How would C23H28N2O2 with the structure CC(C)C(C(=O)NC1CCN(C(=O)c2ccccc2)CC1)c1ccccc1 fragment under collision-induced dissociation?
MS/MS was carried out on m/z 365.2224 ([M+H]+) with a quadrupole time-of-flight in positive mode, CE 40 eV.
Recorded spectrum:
77.0397: 13 = C6H5+
91.0554: 87 = C7H7+
105.0345: 100 = C7H5O+
105.0710: 4
133.1020: 21 = C10H13+
188.1079: 37 = C12H14NO+
205.1342: 9 = C12H17N2O+
Ion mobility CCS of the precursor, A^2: 191.2
